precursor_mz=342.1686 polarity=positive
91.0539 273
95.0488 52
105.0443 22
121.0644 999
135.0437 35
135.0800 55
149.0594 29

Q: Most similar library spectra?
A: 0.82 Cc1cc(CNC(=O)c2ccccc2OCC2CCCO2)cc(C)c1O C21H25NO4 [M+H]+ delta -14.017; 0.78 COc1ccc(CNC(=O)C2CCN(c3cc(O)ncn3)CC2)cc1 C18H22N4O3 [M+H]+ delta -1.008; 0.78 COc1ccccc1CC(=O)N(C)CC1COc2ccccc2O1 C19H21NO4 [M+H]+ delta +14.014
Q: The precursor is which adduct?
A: [M+H]+
Q: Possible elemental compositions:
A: C15H32ClNOS2 (-0.2 ppm), C12H27N3O6S (-2.1 ppm), C20H23NO4 (-4.1 ppm); 22 CHNOPSFCl formulas within 5 ppm
Q: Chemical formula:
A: C20H23NO4
Q: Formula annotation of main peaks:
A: 135.0800 C9H11O+, 135.0437 C8H7O2+, 121.0644 C8H9O+, 95.0488 C6H7O+, 91.0539 C7H7+
Q: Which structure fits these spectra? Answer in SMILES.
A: COc1cccc(CNC(=O)COc2cccc3c2OC(C)(C)C3)c1
Q: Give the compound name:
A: 2-[(2,2-dimethyl-2,3-dihydro-1-benzofuran-7-yl)oxy]-N-[(3-methoxyphenyl)methyl]acetamide
Q: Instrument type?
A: Orbitrap ID-X
Q: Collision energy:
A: NCE 60
